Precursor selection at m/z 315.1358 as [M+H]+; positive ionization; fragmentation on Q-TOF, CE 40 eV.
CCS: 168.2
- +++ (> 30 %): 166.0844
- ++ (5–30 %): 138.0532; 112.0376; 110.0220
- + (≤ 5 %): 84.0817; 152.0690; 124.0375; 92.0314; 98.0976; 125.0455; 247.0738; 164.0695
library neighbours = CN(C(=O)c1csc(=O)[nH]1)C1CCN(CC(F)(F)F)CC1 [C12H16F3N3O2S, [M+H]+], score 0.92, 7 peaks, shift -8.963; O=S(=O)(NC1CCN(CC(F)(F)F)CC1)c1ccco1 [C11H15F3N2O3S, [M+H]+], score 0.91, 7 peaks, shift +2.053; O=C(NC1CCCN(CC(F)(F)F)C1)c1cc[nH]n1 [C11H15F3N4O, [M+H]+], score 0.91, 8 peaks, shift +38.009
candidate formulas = C20H17F3 (+0.9 ppm), C12H21F3N2O2S (+3.0 ppm), C12H24F2N2OS2 (-4.1 ppm), C14H19F5O2 (-6.4 ppm); 45 CHNOPSFCl formulas within 10 ppm
formula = C12H21F3N2O2S
precursor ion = C12H22F3N2O2S+
rdbe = 2
smiles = O=S(=O)(NC1CCCC1)C1CCCN(CC(F)(F)F)C1
name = N-cyclopentyl-1-(2,2,2-trifluoroethyl)piperidine-3-sulfonamide
